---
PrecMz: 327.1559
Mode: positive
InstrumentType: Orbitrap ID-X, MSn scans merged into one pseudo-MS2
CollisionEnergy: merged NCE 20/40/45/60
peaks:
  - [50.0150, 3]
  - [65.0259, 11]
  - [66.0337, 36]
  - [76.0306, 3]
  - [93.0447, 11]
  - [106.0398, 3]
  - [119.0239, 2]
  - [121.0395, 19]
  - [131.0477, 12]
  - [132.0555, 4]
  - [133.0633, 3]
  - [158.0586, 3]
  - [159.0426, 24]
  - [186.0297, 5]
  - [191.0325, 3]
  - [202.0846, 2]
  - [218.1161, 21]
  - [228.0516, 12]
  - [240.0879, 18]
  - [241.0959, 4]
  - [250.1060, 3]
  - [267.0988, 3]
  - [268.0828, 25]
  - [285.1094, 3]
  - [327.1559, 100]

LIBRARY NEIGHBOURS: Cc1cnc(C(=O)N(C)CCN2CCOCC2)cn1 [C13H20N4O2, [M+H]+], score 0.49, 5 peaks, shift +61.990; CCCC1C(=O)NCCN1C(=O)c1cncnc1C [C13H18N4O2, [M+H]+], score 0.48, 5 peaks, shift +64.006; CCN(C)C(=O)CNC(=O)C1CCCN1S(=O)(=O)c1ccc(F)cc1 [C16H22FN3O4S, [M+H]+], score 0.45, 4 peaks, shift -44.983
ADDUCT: [M+H]+
CANDIDATE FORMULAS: C16H18N6O2 (-1.5 ppm), C13H27O7P (-2.5 ppm), C24H19F (+4.7 ppm); 22 CHNOPSFCl formulas within 5 ppm
FORMULA: C16H18N6O2
FRAGMENTS: 268.0828 C13H10N5O2+, 159.0426 C8H5N3O+, 66.0337 C4H4N+
NAME: 2-[7-(3-CYCLOPROPYL-1,2,4-OXADIAZOL-5-YL)-[1,2,4]TRIAZOLO[4,3-A]PYRIDIN-3-YL]-N-(PROPAN-2-YL)ACETAMIDE
SMILES: CC(C)NC(=O)Cc1nnc2cc(-c3nc(C4CC4)no3)ccn12
